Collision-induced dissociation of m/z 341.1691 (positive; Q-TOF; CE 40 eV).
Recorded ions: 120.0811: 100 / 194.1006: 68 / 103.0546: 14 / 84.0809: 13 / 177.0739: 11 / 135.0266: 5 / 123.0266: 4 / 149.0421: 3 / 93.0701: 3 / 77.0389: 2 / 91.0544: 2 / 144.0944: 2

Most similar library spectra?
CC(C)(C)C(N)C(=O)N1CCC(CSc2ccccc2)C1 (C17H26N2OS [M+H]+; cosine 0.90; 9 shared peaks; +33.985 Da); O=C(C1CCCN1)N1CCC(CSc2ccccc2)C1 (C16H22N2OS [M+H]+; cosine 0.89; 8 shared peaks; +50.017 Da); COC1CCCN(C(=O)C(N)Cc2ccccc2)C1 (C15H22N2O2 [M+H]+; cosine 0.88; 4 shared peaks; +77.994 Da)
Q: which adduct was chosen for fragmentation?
[M+H]+
Possible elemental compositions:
C11H25ClN6O4 (-2.2 ppm), C20H24N2OS (+2.6 ppm), C25H21F (-2.7 ppm), C22H25ClO (+7.1 ppm), C13H21FN8S (+7.1 ppm); 47 CHNOPSFCl formulas within 10 ppm
Determine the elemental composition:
C20H24N2OS
Annotate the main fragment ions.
194.1006 C11H16NS+, 177.0739 C11H13S+, 120.0811 C8H10N+, 103.0546 C8H7+, 84.0809 C5H10N+
What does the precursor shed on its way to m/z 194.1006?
C9H9NO
Index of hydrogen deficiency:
10
SMILES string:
NC(Cc1ccccc1)C(=O)N1CCC(CSc2ccccc2)C1
